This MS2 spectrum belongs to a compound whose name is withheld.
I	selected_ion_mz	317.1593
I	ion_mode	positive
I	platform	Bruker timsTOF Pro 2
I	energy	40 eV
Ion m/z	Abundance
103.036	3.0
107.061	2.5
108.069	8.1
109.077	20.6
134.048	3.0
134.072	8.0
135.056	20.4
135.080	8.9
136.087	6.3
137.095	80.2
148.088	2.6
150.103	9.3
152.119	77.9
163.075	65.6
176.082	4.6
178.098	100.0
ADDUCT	[M+H]+
NEUTRAL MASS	316.1511
PRECURSOR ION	C14H20F3N4O+
FRAGMENTS	178.098 C9H12N3O+; 152.119 C8H14N3+; 109.077 C6H9N2+
FORMULA	C14H19F3N4O
RDBE	6
GROUPS	urea; pyridine; trifluoromethyl
SMILES	Cc1ccc(NC(=O)NCC2CC2C(F)(F)F)c(N(C)C)n1
